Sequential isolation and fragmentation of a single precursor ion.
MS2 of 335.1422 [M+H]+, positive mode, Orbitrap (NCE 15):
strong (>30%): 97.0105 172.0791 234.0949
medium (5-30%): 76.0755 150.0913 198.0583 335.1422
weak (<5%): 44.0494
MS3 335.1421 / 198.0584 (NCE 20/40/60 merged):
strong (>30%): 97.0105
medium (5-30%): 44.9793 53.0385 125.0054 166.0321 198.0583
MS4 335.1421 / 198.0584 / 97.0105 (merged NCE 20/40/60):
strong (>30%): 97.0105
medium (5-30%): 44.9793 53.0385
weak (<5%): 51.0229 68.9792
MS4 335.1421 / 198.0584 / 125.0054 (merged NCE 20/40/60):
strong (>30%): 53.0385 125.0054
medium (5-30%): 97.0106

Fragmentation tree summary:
C17H23N2O3S+, minus C8H11NO gives C9H12NO2S+, minus C4H7NO2 gives C5H5S+
C17H23N2O3S+, minus C8H11NO gives C9H12NO2S+, minus C3H7NO gives C6H5OS+
- Elemental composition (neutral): C17H22N2O3S
- 2D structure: N(CCOC)(Cc1ccsc1)C(=O)Nc1ccccc1OCC
